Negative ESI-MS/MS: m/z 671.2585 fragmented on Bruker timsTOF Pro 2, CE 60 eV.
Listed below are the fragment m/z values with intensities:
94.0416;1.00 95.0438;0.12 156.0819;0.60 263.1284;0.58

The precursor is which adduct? [2M-H]-. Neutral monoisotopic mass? 336.1335. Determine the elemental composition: C17H16N6O2. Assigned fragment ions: 94.0416 C4H4N3-. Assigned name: 5-methyl-1-[2-(pyrazin-2-yl)-1,2,3,4-tetrahydroisoquinolin-5-yl]-1H-1,2,3-triazole-4-carboxylic acid. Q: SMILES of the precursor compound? Cc1c(C(=O)O)nnn1-c1cccc2c1CCN(c1cnccn1)C2.
